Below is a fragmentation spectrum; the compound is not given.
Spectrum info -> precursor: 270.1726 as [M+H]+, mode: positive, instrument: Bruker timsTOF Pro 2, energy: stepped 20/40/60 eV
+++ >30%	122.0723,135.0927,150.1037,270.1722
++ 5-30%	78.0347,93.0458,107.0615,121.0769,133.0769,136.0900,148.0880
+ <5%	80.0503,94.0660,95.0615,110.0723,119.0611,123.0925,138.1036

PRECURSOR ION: C15H20N5+
FORMULA: C15H19N5
RDBE: 9
SMILES: C1CCN(c2ccccn2)CCN1c1ncc(C)cn1
